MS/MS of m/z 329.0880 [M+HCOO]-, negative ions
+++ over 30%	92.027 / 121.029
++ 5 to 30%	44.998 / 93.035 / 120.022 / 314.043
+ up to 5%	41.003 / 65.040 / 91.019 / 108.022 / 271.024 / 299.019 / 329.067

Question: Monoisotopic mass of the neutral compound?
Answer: 284.0896
Question: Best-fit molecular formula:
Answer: C13H16O7
Question: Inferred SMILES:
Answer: O=Cc1ccc(OC2OC(CO)C(O)C(O)C2O)cc1
Question: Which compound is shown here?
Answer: Helicide
Question: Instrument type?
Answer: Orbitrap ID-X, MSn scans merged into one pseudo-MS2
Question: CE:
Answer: stepped or merged NCE 15/20/40/60
